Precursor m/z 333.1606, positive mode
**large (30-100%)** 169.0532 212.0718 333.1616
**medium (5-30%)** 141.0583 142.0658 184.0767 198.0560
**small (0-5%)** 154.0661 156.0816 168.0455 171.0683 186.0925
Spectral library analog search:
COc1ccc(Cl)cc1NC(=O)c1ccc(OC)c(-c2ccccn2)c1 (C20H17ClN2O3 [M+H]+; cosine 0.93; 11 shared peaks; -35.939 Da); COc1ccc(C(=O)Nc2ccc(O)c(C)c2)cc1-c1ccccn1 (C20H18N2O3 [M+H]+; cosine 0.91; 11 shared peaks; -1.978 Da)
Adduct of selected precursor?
[M+H]+
Candidate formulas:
C21H20N2O2 (+2.5 ppm), C15H28ClF3S (-5.8 ppm), C16H18F2N6 (-8.4 ppm), C10H26ClFN6OS (-8.5 ppm), C14H25N2O5P (+9.7 ppm); 53 CHNOPSFCl formulas within 10 ppm
Which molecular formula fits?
C21H20N2O2
Formula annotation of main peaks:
212.0718 C13H10NO2+, 198.0560 C12H8NO2+, 184.0767 C12H10NO+, 169.0532 C11H7NO+, 168.0455 C11H6NO+, 154.0661 C11H8N+, 142.0658 C10H8N+, 141.0583 C10H7N+
Identify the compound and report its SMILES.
c1(-c2ccccn2)cc(C(=O)Nc2cc(C)cc(C)c2)ccc1OC
Which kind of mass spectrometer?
Bruker timsTOF Pro 2
Collision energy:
20/40/60 eV combined
CCS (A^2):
191.3
